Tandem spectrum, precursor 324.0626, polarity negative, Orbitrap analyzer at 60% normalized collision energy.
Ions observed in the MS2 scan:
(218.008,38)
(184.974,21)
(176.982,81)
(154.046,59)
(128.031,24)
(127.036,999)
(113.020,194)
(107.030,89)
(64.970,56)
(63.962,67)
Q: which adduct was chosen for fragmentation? [M-H]-. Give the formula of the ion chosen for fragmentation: C14H12F2N3O2S-. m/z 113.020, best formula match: C6H3F2-. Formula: C14H13F2N3O2S. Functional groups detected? sulfonamide, benzene ring, pyridine, aryl fluoride. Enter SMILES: O=S(=O)(NC1CN(c2ccccn2)C1)c1cc(F)cc(F)c1.
